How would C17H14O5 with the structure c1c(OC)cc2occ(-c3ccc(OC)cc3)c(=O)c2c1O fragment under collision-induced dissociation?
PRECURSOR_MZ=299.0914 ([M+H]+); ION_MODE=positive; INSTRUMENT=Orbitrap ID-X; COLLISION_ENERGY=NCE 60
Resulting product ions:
118.0413 <15>
137.0598 <20>
138.0312 <42>
158.0364 <25>
163.0391 <20>
166.0262 <25>
167.0341 <22>
184.0367 <35>
199.0755 <12>
200.0834 <13>
211.0758 <18>
227.0706 <100>
228.0785 <17>
243.1020 <27>
255.0655 <48>
256.0734 <99>
267.0656 <23>
283.0608 <39>
284.0687 <29>
299.0920 <23>
